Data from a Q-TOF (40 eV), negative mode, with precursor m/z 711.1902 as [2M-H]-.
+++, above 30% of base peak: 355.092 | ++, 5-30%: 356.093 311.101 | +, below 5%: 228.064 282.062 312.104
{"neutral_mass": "356.0984", "formula": "C16H15F3N2O4", "fragments": "355.092 C16H14F3N2O4-, 311.101 C15H14F3N2O2-, 228.064 C11H9F3NO-", "smiles": "O=C(NC1(C(=O)O)CC1)c1cc(N2CCCC2=O)cc(C(F)(F)F)c1"}
